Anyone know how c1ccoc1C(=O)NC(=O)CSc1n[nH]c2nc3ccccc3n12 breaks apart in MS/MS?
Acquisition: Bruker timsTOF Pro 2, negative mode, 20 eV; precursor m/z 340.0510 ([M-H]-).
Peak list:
157.053; 3
188.016; 100
189.023; 71
229.018; 16
